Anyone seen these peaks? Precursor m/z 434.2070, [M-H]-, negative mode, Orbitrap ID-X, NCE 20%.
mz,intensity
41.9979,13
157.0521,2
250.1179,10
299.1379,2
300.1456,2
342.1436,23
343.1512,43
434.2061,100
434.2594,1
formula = C25H29N3O4
smiles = c1ccc(COc2ccc(C3NC(=O)NC4=C3C(=O)N(CCCOC(C)C)C4)cc2)cc1
